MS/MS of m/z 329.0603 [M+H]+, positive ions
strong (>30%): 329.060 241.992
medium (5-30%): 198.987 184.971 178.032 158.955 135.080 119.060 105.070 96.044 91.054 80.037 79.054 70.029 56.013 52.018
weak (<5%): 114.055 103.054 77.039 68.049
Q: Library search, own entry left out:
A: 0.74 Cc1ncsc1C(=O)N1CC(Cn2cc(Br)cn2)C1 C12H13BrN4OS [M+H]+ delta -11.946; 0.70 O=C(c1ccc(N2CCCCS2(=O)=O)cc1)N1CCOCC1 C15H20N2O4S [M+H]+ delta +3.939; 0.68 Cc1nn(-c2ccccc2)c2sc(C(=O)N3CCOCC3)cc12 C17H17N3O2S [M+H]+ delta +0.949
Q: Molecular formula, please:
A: C12H17BrN4O2
Q: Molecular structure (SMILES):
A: n1(CC2CN(C(=O)N3CCOCC3)C2)cc(Br)cn1
Q: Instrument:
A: Orbitrap ID-X, MSn scans merged into one pseudo-MS2
Q: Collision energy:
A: NCE 20/30/40/60 merged
